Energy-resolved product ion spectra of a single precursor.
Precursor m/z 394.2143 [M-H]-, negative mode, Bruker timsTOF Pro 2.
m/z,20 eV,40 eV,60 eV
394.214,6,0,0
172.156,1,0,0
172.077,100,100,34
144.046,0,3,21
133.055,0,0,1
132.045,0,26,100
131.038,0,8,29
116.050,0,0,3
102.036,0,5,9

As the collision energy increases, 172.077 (C11H10NO-) gives way to 132.045 (C8H6NO-) as the dominant ion.
Question: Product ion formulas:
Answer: 172.077 C11H10NO-; 144.046 C9H6NO-; 132.045 C8H6NO-; 131.038 C8H5NO-
Question: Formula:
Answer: C23H29N3O3
Question: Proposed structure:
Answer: CC1CCN(C(=O)CNC(=O)C2c3ccccc3C(=O)N2C2CC2)CC12CCC2
